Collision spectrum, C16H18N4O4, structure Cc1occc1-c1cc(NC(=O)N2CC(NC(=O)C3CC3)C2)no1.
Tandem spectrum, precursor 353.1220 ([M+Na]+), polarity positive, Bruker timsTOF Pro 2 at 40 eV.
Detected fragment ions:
81.0037 (4), 163.0846 (100, C7H12N2NaO+), 167.0380 (2), 170.1197 (6), 220.0493 (7, C11H7N3NaO+), 240.1329 (14)
Collision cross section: 186.4
